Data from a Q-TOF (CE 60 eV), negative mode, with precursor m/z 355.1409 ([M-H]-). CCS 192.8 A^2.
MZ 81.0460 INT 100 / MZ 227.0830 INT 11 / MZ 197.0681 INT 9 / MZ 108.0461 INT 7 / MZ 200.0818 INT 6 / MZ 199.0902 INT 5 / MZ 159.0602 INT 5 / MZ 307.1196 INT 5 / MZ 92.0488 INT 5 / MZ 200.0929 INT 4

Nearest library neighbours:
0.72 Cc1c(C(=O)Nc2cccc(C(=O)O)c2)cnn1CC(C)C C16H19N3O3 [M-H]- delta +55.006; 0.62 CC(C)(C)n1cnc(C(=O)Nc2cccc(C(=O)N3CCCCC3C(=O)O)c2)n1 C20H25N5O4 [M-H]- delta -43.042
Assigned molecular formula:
C18H20N4O4
Main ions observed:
307.1196 C17H15N4O2-; 227.0830 C13H11N2O2-; 200.0818 C11H10N3O-; 108.0461 C6H6NO-; 81.0460 C4H5N2-
How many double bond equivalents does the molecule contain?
11
SMILES:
Cn1cncc1C(=O)Nc1cccc(C(=O)N2CCCCC2C(=O)O)c1
